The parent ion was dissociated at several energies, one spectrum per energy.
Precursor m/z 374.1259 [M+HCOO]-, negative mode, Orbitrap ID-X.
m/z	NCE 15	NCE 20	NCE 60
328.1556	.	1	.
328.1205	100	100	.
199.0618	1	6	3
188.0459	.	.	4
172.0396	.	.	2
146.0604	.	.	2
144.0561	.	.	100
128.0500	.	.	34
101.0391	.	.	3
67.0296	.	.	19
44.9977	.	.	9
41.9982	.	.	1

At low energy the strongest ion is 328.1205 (C19H14N5O-), but at high energy 144.0561 (C8H6N3-) outgrows it.
1. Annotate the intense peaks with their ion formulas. 328.1205 C19H14N5O-; 144.0561 C8H6N3-; 128.0500 C9H6N-; 67.0296 C3H3N2-
2. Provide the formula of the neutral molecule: C19H15N5O
3. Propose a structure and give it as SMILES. O=C(NCc1ccnc(-n2ccnc2)c1)c1cncc2ccccc12
